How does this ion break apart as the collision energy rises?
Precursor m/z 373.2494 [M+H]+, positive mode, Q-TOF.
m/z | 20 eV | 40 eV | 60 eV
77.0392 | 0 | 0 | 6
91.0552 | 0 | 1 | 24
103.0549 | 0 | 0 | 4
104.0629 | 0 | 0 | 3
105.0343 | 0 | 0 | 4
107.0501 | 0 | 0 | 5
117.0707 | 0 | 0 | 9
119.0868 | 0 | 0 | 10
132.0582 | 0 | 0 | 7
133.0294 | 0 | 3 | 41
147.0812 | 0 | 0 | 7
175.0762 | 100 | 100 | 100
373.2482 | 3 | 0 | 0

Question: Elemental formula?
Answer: C22H32N2O3
Question: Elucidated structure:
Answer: CC1CN(C(=O)C(C)(C)C)CC(C)N1C(=O)c1ccc2c(c1)CC(C)(C)O2
Question: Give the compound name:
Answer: 1-[4-(2,2-dimethyl-2,3-dihydro-1-benzofuran-5-carbonyl)-3,5-dimethylpiperazin-1-yl]-2,2-dimethylpropan-1-one
